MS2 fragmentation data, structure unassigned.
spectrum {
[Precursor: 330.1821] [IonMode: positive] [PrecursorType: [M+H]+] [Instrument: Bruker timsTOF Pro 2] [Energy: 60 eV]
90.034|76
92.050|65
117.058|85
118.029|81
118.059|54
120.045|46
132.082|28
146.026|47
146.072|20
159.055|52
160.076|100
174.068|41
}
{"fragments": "160.076 C10H10NO+; 118.029 C7H4NO+; 117.058 C8H7N+; 92.050 C6H6N+; 90.034 C6H4N+", "formula": "C18H23N3O3", "groups": "amide, benzene ring", "smiles": "CCC(OC1CCCC1)C(=O)Nc1cccc(-c2nnc(C)o2)c1"}
